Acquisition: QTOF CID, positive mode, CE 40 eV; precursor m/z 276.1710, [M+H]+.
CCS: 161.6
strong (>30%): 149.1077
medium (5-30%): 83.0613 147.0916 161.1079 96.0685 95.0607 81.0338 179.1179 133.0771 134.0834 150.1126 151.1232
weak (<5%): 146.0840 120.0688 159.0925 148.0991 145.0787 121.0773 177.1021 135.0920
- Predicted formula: C15H21N3O2
- Product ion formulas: 161.1079 C10H13N2+; 149.1077 C9H13N2+; 147.0916 C9H11N2+; 96.0685 C5H8N2+; 83.0613 C4H7N2+
- SMILES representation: Cn1ccnc1C(NCc1ccco1)C1CCOCC1
